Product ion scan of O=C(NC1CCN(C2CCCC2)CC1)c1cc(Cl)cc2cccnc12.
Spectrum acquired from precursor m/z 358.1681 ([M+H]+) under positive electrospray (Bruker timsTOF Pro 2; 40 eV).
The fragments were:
{"data": [[84.0813, 218, "C5H10N+"], [150.1277, 52, "C10H16N+"], [152.1438, 999, "C10H18N+"], [189.0221, 138, "C10H6ClN2+"], [190.0060, 410, "C10H5ClNO+"], [207.0326, 43, "C10H8ClN2O+"], [273.0792, 61, "C15H14ClN2O+"], [290.1058, 22, "C15H17ClN3O+"], [358.1683, 132, "C20H25ClN3O+"]]}
